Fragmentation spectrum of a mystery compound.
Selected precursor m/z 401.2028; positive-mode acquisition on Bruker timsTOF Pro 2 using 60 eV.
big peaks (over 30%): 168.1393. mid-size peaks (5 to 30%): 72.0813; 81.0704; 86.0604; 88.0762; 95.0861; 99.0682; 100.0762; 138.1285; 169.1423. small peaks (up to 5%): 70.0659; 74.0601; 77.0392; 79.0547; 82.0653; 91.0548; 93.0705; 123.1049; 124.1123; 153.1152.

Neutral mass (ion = [M+H]+): 401.2028 - 1.0073 = 400.1955 Da.
Mass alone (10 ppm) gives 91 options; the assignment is C21H28N4O2S, error +5.6 ppm, RDBE 10.
What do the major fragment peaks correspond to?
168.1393 C10H18NO+, loss of C11H11N3OS
138.1285 C9H16N+, loss of C12H13N3O2S
100.0762 C5H10NO+, loss of C16H19N3OS
95.0861 C7H11+, loss of C14H18N4O2S
88.0762 C4H10NO+, loss of C17H19N3OS
86.0604 C4H8NO+, loss of C17H21N3OS
81.0704 C6H9+, loss of C15H20N4O2S
79.0547 C6H7+, loss of C15H22N4O2S
72.0813 C4H10N+, loss of C17H19N3O2S
Substructure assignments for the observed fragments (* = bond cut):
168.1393 *CN1CCOCC2(CCCC2)C1
95.0861 *CC1(C*)CCCC1
Confirmed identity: N-[(4-methylphenyl)methyl]-5-({7-oxa-10-azaspiro[4.6]undecan-10-yl}methyl)-1,3,4-thiadiazole-2-carboxamide, C21H28N4O2S, c1(C(=O)NCc2ccc(C)cc2)nnc(CN2CCOCC3(CCCC3)C2)s1
